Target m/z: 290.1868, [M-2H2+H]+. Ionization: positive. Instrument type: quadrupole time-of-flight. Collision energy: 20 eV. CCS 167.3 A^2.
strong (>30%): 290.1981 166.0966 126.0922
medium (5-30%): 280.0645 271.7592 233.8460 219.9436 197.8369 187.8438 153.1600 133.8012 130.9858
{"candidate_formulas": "C16H27N3O2 (+1.7 ppm), C15H32ClNO2 (-4.5 ppm), C11H28ClN7 (+4.6 ppm); 8 CHNOPSFCl formulas within 10 ppm", "formula": "C16H27N3O2", "precursor_ion": "C16H24N3O2+", "smiles": "CC(C)(C)CC(O)CC(=O)N1CCC(c2ccn[nH]2)CC1"}
